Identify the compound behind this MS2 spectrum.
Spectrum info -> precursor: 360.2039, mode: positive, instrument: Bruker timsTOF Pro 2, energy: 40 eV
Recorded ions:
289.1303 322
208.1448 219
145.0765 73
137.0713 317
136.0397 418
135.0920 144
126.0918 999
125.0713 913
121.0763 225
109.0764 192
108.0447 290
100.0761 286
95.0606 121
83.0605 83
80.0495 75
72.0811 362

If [M+H]+ is correct, the neutral compound is 360.2039 - 1.0073 = 359.1966 Da.
Formula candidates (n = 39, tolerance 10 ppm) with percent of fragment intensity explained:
C15H26FN5O4 -0.7 ppm, 92%
C16H30N3O4P -2.1 ppm, 92%
C18H25N5O3 +2.5 ppm, 100%
C12H26N9O2P +5.3 ppm, 94%
Taking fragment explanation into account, C18H25N5O3 ranks highest (+2.5 ppm; RDBE 9).
Taking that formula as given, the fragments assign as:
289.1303 C14H17N4O3+, loss of C4H9N
137.0713 C7H9N2O+, loss of C11H17N3O2
136.0397 C7H6NO2+, loss of C11H20N4O
126.0918 C7H12NO+, loss of C11H14N4O2
125.0713 C6H9N2O+, loss of C12H17N3O2
108.0447 C6H6NO+, loss of C12H20N4O2
72.0811 C4H10N+, loss of C14H16N4O3
Substructure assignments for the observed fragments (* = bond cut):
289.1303 *OC(CNC(=O)c1cc(C2CC2)no1)C(*)c1ccnn1C
136.0397 *C(=O)c1cc(C2CC2)no1
126.0918 *CC1OCCN(CC)C1*
108.0447 *c1cc(C2CC2)no1
Structure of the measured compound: 3-cyclopropyl-N-{[(2S,3S)-4-ethyl-3-(1-methyl-1H-pyrazol-5-yl)morpholin-2-yl]methyl}-1,2-oxazole-5-carboxamide, C18H25N5O3, N1(CC)CCOC(CNC(=O)c2cc(C3CC3)no2)C1c1ccnn1C.
